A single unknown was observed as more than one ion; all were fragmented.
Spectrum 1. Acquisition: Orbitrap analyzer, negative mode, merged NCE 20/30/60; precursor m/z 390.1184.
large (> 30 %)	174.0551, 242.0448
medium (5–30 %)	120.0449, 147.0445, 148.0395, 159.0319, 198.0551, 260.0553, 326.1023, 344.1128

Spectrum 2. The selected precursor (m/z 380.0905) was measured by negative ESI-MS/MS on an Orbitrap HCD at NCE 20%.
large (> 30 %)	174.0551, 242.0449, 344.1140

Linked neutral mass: 345.1202 from 390.1184 as [M+HCOO]-; 345.1211 from 380.0905 as [M+Cl]-
Formula: C18H19NO6
Fragments: from the [M+Cl]- precursor, 344.1140 C18H18NO6-, 242.0449 C13H8NO4-
Smiles: CC1=C(C(=O)OCC2CCCO2)C2(O)C(=O)c3ccccc3C2(O)N1
